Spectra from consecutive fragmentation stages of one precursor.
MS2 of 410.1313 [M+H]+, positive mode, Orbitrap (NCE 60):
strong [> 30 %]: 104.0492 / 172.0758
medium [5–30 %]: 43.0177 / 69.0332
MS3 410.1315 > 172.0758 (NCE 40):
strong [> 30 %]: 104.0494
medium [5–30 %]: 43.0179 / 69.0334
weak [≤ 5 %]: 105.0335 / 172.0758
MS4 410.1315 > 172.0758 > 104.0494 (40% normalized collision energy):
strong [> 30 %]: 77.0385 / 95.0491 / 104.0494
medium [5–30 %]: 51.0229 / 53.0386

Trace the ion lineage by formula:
C22H18F2N3O3+ -(C11H8F2N2O2)-> C11H10NO+
Question: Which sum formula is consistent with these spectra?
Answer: C22H17F2N3O3
Question: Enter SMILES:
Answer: c12cc(F)c(F)cc1n(Cc1nc(-c3ccccc3)oc1C)c(=O)n(C1CC1)c2=O
